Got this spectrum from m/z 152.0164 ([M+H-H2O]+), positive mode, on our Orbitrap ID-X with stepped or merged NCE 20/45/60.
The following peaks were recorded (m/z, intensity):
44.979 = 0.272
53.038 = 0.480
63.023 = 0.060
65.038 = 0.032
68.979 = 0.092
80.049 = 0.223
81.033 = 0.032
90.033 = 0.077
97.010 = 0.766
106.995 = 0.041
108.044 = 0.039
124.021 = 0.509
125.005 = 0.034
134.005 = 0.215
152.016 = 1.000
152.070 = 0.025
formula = C7H7NO2S
smiles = O=C(O)c1ncsc1C1CC1
